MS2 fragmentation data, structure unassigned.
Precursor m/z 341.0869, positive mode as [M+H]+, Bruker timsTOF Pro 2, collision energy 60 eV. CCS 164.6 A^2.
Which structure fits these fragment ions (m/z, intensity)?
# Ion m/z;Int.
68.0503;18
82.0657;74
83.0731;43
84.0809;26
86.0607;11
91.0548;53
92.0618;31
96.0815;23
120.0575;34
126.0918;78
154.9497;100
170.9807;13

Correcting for [M+H]+, the parent compound comes out at 341.0869 - 1.0073 = 340.0796 Da.
Elemental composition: C15H21BrN2O2, +2.9 ppm, RDBE 6.
The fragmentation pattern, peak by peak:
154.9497 C6H4Br+, loss of C9H18N2O2
126.0918 C7H12NO+, loss of C8H10BrNO
91.0548 C7H7+, loss of C8H15BrN2O2
83.0731 C5H9N+, loss of C10H13BrNO2
82.0657 C5H8N+, loss of C10H14BrNO2
Each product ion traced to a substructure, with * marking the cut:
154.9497 *c1ccc(Br)cc1
126.0918 *C1CCN(C(=O)C(*)C)C1
83.0731 *CC1CCN(*)C1
82.0657 *CC1CCN(*)C1
The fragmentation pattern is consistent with CNCC1CCN(C(=O)C(C)Oc2ccc(Br)cc2)C1, formula C15H21BrN2O2.
